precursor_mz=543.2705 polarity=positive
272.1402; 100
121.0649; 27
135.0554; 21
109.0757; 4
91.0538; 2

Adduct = [2M+H]+
Formula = C15H17N3O2
Diagnostic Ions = 91.0538 = benzyl/tropylium
Smiles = COc1ccccc1CNC(=O)NCc1cccnc1
Name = 3-[(2-methoxyphenyl)methyl]-1-[(pyridin-3-yl)methyl]urea
Instrument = Bruker timsTOF Pro 2
Collision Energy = 20/40/60 eV combined
Ccs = 211.8
